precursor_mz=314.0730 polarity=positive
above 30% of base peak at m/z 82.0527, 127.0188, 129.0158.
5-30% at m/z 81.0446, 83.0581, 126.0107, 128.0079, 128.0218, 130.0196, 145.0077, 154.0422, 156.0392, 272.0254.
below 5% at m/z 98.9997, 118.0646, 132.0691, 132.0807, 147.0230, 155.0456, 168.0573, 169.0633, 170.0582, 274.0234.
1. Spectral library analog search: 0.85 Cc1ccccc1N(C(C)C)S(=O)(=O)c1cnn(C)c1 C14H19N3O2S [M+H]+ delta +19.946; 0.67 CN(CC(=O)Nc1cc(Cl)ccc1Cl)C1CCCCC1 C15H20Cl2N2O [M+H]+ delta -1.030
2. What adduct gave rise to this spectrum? [M+H]+
3. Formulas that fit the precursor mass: C13H16ClN3O2S (+1.8 ppm), C16H9F2N3O2 (-1.8 ppm), C10H15Cl2F2N5 (-4.9 ppm), C19H11N3S (-5.3 ppm), C7H16F4N3O2PS (+6.5 ppm); 64 CHNOPSFCl formulas within 10 ppm
4. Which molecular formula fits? C13H16ClN3O2S
5. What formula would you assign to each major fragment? 272.0254 C10H11ClN3O2S+; 168.0573 C9H11ClN+; 154.0422 C8H9ClN+; 126.0107 C6H5ClN+; 82.0527 C4H6N2+; 81.0446 C4H5N2+
6. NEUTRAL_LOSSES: C3H6 (propene) to 272.0254
7. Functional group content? aniline nitrogen, sulfonamide, benzene ring, pyrazole, aryl chloride
8. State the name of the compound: N-(4-chlorophenyl)-1-methyl-N-(propan-2-yl)-1H-pyrazole-4-sulfonamide
9. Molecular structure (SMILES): c1c(S(=O)(=O)N(c2ccc(Cl)cc2)C(C)C)cnn1C
10. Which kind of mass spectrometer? Bruker timsTOF Pro 2
11. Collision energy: 40 eV
12. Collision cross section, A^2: 174.3
